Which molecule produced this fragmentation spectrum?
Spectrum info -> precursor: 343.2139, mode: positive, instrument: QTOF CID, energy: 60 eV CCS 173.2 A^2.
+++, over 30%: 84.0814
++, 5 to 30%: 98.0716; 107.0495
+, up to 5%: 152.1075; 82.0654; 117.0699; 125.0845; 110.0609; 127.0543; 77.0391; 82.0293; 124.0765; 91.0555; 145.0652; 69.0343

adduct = [M+H]+
precursor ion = C19H27N4O2+
diagnostic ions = 84.0814 = tetrahydropyridinium (piperidine type)
formula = C19H26N4O2
rdbe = 9
smiles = C(CCC(=O)N1CCCC(n2nc(C)nc2C)C1)Oc1ccccc1
